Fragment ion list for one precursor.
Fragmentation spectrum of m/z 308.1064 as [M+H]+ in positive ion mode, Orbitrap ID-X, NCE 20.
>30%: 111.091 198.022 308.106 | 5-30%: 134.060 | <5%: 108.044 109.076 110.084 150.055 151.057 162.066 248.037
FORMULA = C14H17N3O3S
GROUPS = amide, benzene ring, imidazole
SMILES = CCc1nc(C)cn1S(=O)(=O)c1ccc(NC(C)=O)cc1
